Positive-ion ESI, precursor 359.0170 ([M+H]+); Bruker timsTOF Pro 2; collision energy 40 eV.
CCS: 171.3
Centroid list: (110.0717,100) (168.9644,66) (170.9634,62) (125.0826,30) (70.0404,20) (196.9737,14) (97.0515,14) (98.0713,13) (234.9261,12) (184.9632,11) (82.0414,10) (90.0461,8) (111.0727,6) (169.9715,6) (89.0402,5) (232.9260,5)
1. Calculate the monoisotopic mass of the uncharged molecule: 358.0099
2. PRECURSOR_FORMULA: C12H16BrN4O2S+
3. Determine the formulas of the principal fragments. 232.9260 C7H6BrO2S+; 168.9644 C7H6Br+; 125.0826 C5H9N4+; 110.0717 C5H8N3+; 98.0713 C4H8N3+; 97.0515 C3H5N4+; 90.0461 C7H6+; 70.0404 C2H4N3+
4. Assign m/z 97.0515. C3H5N4+
5. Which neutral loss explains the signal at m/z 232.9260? C5H10N4
6. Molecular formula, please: C12H15BrN4O2S
7. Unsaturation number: 7
8. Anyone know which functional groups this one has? sulfonamide, benzene ring, aryl bromide
9. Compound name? 2-bromo-N-[(4-ethyl-4H-1,2,4-triazol-3-yl)methyl]-4-methylbenzene-1-sulfonamide
10. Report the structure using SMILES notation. CCn1cnnc1CNS(=O)(=O)c1ccc(C)cc1Br
